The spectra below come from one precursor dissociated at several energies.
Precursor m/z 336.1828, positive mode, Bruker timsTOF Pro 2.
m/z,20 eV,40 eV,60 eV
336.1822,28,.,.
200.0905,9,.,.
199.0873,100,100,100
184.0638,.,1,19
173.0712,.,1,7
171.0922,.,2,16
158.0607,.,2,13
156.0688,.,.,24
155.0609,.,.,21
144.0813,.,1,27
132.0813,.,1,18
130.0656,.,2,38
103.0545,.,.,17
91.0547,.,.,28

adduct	[M+H]+
fragments	199.0873 C12H11N2O+; 184.0638 C9H6N5+; 171.0922 C11H11N2+; 156.0688 C10H8N2+; 155.0609 C10H7N2+; 91.0547 C7H7+
formula	C19H21N5O
smiles	c1cc(C)cc(-n2ncc(C(=O)N3CCCC3c3ccn[nH]3)c2C)c1
